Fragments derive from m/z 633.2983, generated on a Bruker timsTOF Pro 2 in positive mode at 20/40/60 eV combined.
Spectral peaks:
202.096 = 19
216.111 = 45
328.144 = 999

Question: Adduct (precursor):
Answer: [2M+Na]+
Question: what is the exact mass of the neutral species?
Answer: 305.1540
Question: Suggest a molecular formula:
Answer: C16H20FN3O2
Question: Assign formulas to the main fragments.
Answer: 328.144 C16H20FN3NaO2+, 216.111 C10H15N3NaO+
Question: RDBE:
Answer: 8
Question: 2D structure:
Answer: O=C(NCC(CC)Oc1ccccc1F)c1cc(C)n(C)n1
